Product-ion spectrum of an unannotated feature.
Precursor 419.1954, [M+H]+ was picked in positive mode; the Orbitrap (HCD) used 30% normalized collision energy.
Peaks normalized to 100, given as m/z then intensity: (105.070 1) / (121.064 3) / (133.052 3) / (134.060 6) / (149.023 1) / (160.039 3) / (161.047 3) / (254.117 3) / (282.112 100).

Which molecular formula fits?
C25H26N2O4
Candidate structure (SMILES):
CCOc1ccccc1NC(=O)c1cccc(NC(=O)COc2c(C)cccc2C)c1
